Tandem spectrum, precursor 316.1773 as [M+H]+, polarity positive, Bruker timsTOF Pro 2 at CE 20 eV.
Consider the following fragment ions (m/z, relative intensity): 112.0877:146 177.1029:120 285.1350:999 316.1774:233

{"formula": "C16H21N5O2", "fragments": "285.1350 C15H17N4O2+, 177.1029 C10H13N2O+, 112.0877 C5H10N3+", "rdbe": "9", "smiles": "CNC(=O)c1cccc(NCC(=O)Nc2cc(C)nn2C)c1C", "name": "3-({[(1,3-dimethyl-1H-pyrazol-5-yl)carbamoyl]methyl}amino)-N,2-dimethylbenzamide"}
